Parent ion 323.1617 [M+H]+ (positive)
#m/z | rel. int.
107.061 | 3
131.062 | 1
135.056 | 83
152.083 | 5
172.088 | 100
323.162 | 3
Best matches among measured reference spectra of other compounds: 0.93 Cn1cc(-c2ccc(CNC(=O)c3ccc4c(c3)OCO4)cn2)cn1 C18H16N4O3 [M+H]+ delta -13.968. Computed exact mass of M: 322.1542. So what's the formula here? C17H18N6O. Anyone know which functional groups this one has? amide; benzene ring; pyrimidine. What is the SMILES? Cc1nc(C(NC(=O)CCc2ccncn2)c2ccccc2)n[nH]1. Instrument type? Bruker timsTOF Pro 2. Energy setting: 20 eV. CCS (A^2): 179.5.
